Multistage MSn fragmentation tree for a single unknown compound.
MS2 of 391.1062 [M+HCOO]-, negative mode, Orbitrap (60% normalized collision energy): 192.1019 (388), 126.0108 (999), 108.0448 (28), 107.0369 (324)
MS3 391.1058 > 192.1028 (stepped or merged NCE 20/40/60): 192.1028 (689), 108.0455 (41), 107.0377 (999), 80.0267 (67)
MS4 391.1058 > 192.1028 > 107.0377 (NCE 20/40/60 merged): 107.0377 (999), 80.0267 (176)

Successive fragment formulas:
C19H20ClN2O5- -(C8H6ClNO3)-> C11H14NO2- -(C5H9O)-> C6H5NO-
1. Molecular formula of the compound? C18H19ClN2O3
2. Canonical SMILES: O=C(Nc1ccc(Cl)cc1)Nc1cccc(OCC2CCCO2)c1
